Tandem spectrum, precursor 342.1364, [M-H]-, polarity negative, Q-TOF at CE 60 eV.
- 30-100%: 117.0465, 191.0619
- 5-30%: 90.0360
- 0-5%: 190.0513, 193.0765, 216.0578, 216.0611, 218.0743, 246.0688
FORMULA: C20H17N5O
FRAGMENTS: 191.0619 C13H7N2-, 117.0465 C7H5N2-, 90.0360 C6H4N-
GROUPS: amide; aniline nitrogen; nitrile; benzene ring; pyrazole
SMILES: N#Cc1ccc(Nc2cccc(C(=O)Nc3cc4n(n3)CCC4)c2)cc1
